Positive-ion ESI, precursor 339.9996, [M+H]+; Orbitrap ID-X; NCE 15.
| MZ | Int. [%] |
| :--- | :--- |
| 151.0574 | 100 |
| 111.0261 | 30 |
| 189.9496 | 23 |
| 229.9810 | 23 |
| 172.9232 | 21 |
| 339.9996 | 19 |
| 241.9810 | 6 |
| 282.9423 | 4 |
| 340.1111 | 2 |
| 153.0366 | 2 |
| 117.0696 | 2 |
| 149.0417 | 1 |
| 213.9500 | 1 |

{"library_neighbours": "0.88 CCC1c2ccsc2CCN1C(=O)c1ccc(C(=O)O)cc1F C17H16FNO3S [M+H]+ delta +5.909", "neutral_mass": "338.9929", "formula": "C14H14BrNO2S", "precursor_ion": "C14H15BrNO2S+", "fragments": "229.9810 C8H9BrNO2+, 189.9496 C5H5BrNO2+, 172.9232 C5H2BrO2+, 151.0574 C9H11S+, 111.0261 C6H7S+", "smiles": "O=C(c1ccc(Br)o1)N(CCc1cccs1)C1CC1"}
